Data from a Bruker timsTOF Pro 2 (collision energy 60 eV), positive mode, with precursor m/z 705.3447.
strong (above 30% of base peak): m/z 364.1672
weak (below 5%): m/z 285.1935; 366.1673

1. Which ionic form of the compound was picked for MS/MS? [2M+Na]+
2. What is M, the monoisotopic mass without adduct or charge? 341.1773
3. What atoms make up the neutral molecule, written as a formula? C16H27N3O3S
4. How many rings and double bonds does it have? 5
5. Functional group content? amide, sulfonamide, piperazine
6. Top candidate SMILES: C1C2CC3CC1(C)CC(C(=O)N1CCN(S(N)(=O)=O)CC1)(C2)C3
